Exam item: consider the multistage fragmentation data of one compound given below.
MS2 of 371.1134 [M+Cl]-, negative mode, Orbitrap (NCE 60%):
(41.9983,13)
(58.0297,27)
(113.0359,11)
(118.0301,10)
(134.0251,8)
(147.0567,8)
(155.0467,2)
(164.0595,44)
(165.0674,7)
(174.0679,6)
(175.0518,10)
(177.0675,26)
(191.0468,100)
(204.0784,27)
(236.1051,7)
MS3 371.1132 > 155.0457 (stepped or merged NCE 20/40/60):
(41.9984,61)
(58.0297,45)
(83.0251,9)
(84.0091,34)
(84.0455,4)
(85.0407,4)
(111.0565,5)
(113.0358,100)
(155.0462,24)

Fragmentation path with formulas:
C15H20ClN4O5- -(C9H13ClN2O2)-> C6H7N2O3-
1. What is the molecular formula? C15H20N4O5
2. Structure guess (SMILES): CNC(=O)c1ccc(OC)c(NC(=O)CNC(=O)CNC(C)=O)c1
